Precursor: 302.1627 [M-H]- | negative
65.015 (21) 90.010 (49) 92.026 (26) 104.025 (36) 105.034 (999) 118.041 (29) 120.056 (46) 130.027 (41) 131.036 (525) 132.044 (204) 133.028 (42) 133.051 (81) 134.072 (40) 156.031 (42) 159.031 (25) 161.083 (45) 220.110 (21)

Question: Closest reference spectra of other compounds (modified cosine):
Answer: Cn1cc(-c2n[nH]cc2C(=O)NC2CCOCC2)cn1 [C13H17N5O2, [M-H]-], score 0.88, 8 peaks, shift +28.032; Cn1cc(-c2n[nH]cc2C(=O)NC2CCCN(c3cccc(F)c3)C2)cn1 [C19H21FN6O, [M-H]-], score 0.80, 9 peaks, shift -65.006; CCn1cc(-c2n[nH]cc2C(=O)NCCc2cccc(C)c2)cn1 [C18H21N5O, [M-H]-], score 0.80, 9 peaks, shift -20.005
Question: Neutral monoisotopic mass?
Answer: 303.1695
Question: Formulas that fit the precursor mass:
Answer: C15H21N5O2 (+1.5 ppm), C12H25ClF3N3 (+3.5 ppm), C14H26ClN3O2 (-4.5 ppm), C13H20F3N5 (+9.6 ppm); 14 CHNOPSFCl formulas within 10 ppm
Question: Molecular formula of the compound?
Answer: C15H21N5O2
Question: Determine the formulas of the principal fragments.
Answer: 161.083 C8H9N4-, 133.051 C6H5N4-, 131.036 C6H3N4-, 120.056 C6H6N3-, 90.010 C4N3-
Question: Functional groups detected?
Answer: amide; pyrazole
Question: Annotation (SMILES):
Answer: CCn1cc(-c2n[nH]cc2C(=O)NC2COC(C)(C)C2)cn1
Question: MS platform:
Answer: Bruker timsTOF Pro 2
Question: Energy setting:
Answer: 60 eV
Question: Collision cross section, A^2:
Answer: 183.2
